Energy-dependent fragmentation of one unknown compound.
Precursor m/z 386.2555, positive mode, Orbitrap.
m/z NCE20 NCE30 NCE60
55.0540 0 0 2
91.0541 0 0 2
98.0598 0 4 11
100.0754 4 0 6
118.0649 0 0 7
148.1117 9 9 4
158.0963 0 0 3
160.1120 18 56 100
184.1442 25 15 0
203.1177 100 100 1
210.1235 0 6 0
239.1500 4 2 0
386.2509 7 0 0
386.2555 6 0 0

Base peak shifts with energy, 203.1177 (C12H15N2O+) first, then 160.1120 (C11H14N+) at the top of the ramp.
1. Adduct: [M+H]+
2. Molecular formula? C21H31N5O2
3. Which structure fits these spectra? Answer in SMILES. O=C(NCc1ccccc1N1CCCC1)N1CCN(C(=O)N2CCCC2)CC1
